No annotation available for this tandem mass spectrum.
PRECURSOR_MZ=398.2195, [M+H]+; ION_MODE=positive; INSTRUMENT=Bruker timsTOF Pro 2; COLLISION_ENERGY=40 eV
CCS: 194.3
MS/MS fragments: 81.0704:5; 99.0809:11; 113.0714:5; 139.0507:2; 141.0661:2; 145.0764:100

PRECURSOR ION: C21H28N5O3+
FRAGMENTS: 145.0764 C9H9N2+, 99.0809 C6H11O+, 81.0704 C6H9+
FORMULA: C21H27N5O3
SMILES: C(NC(=O)c1c(C)nn(C)c1OCC1CCCCO1)c1ccc2cnn(C)c2c1
